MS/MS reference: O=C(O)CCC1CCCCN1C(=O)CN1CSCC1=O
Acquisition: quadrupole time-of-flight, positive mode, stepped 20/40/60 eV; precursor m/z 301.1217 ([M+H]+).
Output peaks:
88.0220 99 C3H6NS+
95.0861 2 C7H11+
116.0173 100 C4H6NOS+
122.0975 3 C8H12N+
123.0810 3 C8H11O+
140.1079 94 C8H14NO+
144.0122 90 C5H6NO2S+
158.1184 62 C8H16NO2+
170.1183 2 C9H16NO2+
227.1391 2 C11H19N2O3+
301.1224 14 C13H21N2O4S+
CCS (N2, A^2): 164.3
